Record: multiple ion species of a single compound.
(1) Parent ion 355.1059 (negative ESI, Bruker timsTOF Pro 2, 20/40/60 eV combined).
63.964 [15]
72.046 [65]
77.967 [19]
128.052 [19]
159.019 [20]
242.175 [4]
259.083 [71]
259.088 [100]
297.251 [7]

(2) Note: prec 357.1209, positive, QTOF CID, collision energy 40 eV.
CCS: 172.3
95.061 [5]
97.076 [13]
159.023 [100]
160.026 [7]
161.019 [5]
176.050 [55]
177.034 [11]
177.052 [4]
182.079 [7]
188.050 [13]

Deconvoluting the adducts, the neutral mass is 356.1132 from 355.1059 as [M-H]-; 356.1136 from 357.1209 as [M+H]+.
Formula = C12H19F3N4O3S
Fragments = from the [M-H]- precursor, 259.088 C9H15N4O3S-, 128.052 C6H7FNO-, 77.967 NO2S-, 72.046 C3H6NO-, 63.964 O2S-
Smiles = Cc1nc(S(=O)(=O)NCCC(=O)N(C)CCC(F)(F)F)cn1C
